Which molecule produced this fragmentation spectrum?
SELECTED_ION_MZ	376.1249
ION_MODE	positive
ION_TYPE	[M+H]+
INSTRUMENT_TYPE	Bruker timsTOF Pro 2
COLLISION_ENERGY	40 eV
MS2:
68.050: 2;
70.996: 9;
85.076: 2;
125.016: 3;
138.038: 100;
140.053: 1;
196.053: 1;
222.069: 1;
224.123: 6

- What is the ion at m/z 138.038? C7H8NS+
- Loss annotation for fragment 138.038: C12H15ClN2O
- Identify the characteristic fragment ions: 125.016 = chlorobenzyl
- Empirical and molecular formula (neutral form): C19H22ClN3OS
- Calculate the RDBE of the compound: 10
- What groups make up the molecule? amide; tertiary amine; benzene ring; piperazine; thiazole; aryl chloride
- Which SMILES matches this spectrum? O=C(Cc1ccccc1Cl)N1CCN(Cc2csc(C3CC3)n2)CC1
